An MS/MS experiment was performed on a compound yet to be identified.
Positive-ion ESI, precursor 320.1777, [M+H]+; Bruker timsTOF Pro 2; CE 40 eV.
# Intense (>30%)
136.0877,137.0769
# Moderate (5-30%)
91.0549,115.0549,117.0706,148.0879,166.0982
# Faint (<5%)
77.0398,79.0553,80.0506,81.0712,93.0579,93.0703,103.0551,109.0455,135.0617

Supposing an [M+H]+ ion, M works out to 320.1777 - 1.0073 = 319.1704 Da.
Mass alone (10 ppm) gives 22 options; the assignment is C17H22FN3O2, error +2.6 ppm, RDBE 8.
MS2 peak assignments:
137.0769 C9H10F+, loss of C8H13N3O2
135.0617 C9H8F+, loss of C8H15N3O2
109.0455 C7H6F+, loss of C10H17N3O2; fluorobenzyl
Fragment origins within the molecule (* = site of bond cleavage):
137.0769 *C(C)c1ccc(F)cc1C
135.0617 *C(C)c1ccc(F)cc1C
109.0455 *c1ccc(F)cc1C
Everything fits Cc1cc(F)ccc1C(C)n1cc(CC2(O)CCOCC2)nn1, a C17H22FN3O2 molecule.
Stereo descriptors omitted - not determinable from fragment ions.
